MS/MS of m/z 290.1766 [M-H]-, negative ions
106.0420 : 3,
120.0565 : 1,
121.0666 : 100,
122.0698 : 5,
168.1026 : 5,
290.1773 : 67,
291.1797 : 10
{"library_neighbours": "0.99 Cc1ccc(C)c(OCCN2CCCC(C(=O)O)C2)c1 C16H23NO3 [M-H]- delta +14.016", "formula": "C17H25NO3", "precursor_ion": "C17H24NO3-", "fragments": "168.1026 C9H14NO2-; 121.0666 C8H9O-; 106.0420 C7H6O-", "groups": "carboxylic acid; tertiary amine; benzene ring; piperidine", "smiles": "Cc1cc(C)cc(OCCCN2CCCC(C(=O)O)C2)c1", "instrument": "Bruker timsTOF Pro 2", "collision_energy": "stepped 20/40/60 eV", "ccs": "173.9"}
